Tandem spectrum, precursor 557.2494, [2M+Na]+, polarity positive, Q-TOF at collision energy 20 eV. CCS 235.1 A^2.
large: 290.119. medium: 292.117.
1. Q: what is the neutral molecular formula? C14H21NO2S
2. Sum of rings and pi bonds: 5
